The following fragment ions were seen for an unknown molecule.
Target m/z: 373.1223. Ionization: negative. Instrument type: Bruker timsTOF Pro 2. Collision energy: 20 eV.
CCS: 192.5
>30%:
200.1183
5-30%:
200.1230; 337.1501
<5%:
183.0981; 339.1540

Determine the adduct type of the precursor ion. [M+Cl]-. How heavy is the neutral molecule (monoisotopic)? 338.1543. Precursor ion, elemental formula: C19H19ClFN4O-. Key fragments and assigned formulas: 337.1501 C19H18FN4O-; 200.1183 C12H14N3-. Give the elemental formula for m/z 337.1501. C19H18FN4O-. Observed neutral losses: ClH (hydrogen chloride) to 337.1501. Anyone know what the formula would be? C19H19FN4O. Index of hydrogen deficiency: 12. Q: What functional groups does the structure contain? urea, benzene ring, imidazole, aryl fluoride. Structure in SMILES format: CCC(NC(=O)Nc1ccc(F)cc1)c1nc(-c2ccccc2)c[nH]1.
